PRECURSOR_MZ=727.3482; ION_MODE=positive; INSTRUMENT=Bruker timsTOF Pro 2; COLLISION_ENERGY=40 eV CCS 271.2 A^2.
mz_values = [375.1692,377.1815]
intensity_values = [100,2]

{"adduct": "[2M+Na]+", "neutral_mass": "352.1787", "formula": "C21H24N2O3"}
